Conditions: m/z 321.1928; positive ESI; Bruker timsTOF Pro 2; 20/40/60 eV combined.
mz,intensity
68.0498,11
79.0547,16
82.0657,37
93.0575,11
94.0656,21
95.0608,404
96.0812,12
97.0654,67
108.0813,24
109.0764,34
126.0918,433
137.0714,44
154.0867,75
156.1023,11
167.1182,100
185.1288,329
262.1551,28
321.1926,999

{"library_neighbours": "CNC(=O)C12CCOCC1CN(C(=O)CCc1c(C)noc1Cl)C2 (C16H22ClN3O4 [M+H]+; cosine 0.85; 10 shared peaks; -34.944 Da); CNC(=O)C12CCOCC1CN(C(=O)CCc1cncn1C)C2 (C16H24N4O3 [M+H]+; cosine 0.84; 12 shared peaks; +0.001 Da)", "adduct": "[M+H]+", "candidate_formulas": "C16H24N4O3 (+2.1 ppm), C15H29ClN2O3 (-3.6 ppm), C14H21FN8 (-5.6 ppm), C9H21FN10O2 (+7.0 ppm), C13H28N4O3S (-8.4 ppm); 19 CHNOPSFCl formulas within 10 ppm", "formula": "C16H24N4O3", "rdbe": "7", "groups": "amide; pyrrolidine; pyrazole", "smiles": "CNC(=O)C12CCOCC1CN(C(=O)CCc1ccnn1C)C2", "name": "(3aR,7aR)-N-methyl-2-[3-(1-methyl-1H-pyrazol-5-yl)propanoyl]-octahydropyrano[3,4-c]pyrrole-7a-carboxamide"}
